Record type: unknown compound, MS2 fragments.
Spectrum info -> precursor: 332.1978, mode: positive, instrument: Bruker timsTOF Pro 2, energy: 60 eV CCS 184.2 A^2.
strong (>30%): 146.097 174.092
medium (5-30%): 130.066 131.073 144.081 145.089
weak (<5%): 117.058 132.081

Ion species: [M+H]+
Top-ranked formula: C18H25N3O3
Suggested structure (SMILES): c1cc(CN2CCOC(CNC(C)=O)C2)cc2c1N(C)C(=O)CC2
